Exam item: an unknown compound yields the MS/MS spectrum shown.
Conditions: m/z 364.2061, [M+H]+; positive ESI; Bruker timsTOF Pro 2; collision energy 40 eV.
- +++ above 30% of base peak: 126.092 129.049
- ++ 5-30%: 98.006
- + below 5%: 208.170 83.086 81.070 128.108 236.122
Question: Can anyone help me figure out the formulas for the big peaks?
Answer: 208.170 C13H22NO+, 129.049 C5H9N2S+, 128.108 C7H14NO+, 126.092 C7H12NO+, 98.006 C4H4NS+, 83.086 C6H11+, 81.070 C6H9+
Question: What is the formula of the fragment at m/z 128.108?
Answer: C7H14NO+
Question: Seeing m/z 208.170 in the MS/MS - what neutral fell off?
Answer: C6H8N2OS
Question: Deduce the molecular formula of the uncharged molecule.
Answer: C19H29N3O2S
Question: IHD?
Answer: 7
Question: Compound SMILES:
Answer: CN(Cc1cscn1)C(=O)C1CCC(NC(=O)CC2CCCC2)CC1
